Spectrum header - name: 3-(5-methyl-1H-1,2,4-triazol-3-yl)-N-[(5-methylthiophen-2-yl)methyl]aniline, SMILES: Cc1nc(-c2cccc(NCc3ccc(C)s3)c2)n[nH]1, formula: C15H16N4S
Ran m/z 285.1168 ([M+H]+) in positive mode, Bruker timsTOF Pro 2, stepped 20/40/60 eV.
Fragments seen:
strong (>30%): 111.0267 [C6H7S+] 187.0984 [C10H11N4+] 285.1172 [C15H17N4S+]
medium (5-30%): 77.0391 [C6H5+] 147.0795 174.0908 [C9H10N4+] 175.0981 [C9H11N4+]
weak (<5%): 78.0468 [C6H6+] 106.0528
Collision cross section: 164.9
